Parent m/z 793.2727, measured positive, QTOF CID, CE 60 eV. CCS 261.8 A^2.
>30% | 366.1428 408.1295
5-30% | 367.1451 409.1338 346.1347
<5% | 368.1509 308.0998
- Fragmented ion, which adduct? [2M+Na]+
- Formula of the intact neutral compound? C18H19F4N3O2
- In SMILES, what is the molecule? COCCN(CC(F)F)C(=O)c1nn(-c2ccc(F)c(F)c2)c2c1CCC2
